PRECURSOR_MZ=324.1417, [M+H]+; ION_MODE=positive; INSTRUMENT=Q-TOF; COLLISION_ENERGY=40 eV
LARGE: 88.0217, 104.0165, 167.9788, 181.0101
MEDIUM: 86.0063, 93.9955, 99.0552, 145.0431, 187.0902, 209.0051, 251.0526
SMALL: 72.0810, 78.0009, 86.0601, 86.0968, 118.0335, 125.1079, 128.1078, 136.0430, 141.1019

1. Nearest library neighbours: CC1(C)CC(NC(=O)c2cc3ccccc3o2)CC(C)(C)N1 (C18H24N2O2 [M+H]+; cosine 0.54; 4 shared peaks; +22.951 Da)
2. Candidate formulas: C12H25N3O3S2 (+2.1 ppm), C13H18FN7S (+4.9 ppm), C20H18FNO2 (+7.0 ppm), C12H18ClN9 (-9.1 ppm); 38 CHNOPSFCl formulas within 10 ppm
3. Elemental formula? C12H25N3O3S2
4. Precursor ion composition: C12H26N3O3S2+
5. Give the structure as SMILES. CC(C)N(C)C(=O)C1CSCN1S(=O)(=O)N(C)C(C)C
